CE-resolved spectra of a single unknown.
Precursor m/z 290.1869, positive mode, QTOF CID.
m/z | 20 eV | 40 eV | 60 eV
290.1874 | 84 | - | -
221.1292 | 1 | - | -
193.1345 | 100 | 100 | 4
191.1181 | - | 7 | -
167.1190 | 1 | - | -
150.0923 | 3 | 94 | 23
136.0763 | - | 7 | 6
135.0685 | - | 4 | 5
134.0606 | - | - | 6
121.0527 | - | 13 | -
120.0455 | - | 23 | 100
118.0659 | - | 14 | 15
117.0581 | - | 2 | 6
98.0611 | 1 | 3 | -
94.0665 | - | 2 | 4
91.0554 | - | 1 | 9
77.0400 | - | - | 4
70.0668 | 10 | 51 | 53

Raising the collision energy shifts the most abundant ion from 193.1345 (C11H17N2O+) to 120.0455 (C7H6NO+).
Fragmented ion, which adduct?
[M+H]+
Which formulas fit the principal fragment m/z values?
193.1345 C11H17N2O+; 150.0923 C9H12NO+; 121.0527 C7H7NO+; 120.0455 C7H6NO+; 118.0659 C8H8N+; 70.0668 C4H8N+
MolecularFormula:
C16H23N3O2
Structure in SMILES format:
COc1ccccc1N1CCN(C(=O)C2CCCN2)CC1
